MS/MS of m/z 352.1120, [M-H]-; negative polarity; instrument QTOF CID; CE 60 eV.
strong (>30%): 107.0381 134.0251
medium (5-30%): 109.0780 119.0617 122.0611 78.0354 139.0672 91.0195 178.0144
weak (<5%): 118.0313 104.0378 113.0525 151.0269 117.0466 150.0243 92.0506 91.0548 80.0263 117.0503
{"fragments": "134.0251 C7H4NO2-; 119.0617 C7H7N2-; 107.0381 C6H5NO-", "formula": "C16H17F2N3O4", "name": "4-{2-[1-(difluoromethyl)-3,5-dimethyl-1H-pyrazol-4-yl]acetamido}-2-methoxybenzoic acid", "smiles": "COc1cc(NC(=O)Cc2c(C)nn(C(F)F)c2C)ccc1C(=O)O"}
